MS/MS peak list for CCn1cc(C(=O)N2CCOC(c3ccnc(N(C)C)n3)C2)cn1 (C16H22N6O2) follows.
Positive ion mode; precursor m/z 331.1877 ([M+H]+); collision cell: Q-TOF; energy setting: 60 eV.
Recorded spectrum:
95.0244|100
97.0769|3
109.0643|3
122.0714|6
123.0560|38
124.0872|8
138.0677|6
166.0986|12
CCS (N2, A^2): 183.6
